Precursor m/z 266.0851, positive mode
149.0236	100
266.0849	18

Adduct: [M+H]+
Formula: C13H15NO3S
Fragments: 149.0236 C8H5O3+
Smiles: O=C(O)c1ccc(C(=O)N2CCCSCC2)cc1
Instrument: Bruker timsTOF Pro 2
Collision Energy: 20 eV
Ccs: 161.4
